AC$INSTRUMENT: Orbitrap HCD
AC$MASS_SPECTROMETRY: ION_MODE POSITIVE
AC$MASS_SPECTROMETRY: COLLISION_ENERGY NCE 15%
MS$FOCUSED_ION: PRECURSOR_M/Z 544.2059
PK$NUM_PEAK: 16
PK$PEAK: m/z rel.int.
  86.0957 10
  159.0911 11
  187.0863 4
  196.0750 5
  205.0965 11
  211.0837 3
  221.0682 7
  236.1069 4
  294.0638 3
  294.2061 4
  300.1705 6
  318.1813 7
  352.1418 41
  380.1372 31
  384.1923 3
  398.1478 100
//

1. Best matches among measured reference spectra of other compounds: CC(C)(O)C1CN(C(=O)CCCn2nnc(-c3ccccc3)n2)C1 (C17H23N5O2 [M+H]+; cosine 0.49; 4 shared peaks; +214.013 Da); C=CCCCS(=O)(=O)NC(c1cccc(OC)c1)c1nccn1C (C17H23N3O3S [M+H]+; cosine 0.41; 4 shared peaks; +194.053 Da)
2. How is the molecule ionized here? [M+H]+
3. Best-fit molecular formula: C23H34N3O10P
4. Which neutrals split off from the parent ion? C6H10O4 (an anhydro-deoxyhexose) to 398.1478
5. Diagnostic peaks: 159.0911 = tryptophan immonium
6. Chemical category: Amino acids, peptides, and analogues
7. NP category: Amino acids and Peptides > Small peptides > Dipeptides
8. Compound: phosphoramidon
9. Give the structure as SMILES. CC(C)CC(NP(=O)(O)OC1OC(C)C(O)C(O)C1O)C(=O)NC(Cc1c[nH]c2ccccc12)C(=O)O
10. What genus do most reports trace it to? Streptomyces
